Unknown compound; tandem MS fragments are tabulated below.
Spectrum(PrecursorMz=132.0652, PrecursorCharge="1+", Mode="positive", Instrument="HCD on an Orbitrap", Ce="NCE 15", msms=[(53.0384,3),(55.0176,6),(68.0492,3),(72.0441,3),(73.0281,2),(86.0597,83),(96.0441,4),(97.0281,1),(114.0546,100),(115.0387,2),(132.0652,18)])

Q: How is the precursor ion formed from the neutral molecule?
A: [M+H]+
Q: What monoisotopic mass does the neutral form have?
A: 131.0582
Q: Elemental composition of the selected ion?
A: C5H10NO3+
Q: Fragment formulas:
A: 114.0546 C5H8NO2+, 96.0441 C5H6NO+, 86.0597 C4H8NO+, 68.0492 C4H6N+, 55.0176 C3H3O+
Q: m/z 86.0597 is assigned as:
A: C4H8NO+
Q: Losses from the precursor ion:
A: H2O (water) to 114.0546; H4O2 (two waters) to 96.0441; CH2O2 (formic acid (or H2O + CO)) to 86.0597
Q: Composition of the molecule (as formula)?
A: C5H9NO3
Q: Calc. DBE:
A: 2
Q: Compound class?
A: Carboxylic acids and derivatives / Amino acids, peptides, and analogues
Q: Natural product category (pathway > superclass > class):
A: Amino acids and Peptides; Small peptides; Aminoacids
Q: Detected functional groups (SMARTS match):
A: carboxylic acid, ketone, primary amine
Q: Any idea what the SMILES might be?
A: NCC(=O)CCC(=O)O
Q: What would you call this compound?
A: 5-Aminolevulinic acid
Q: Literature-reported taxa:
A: Phaseolus vulgaris, Homo sapiens, Escherichia coli
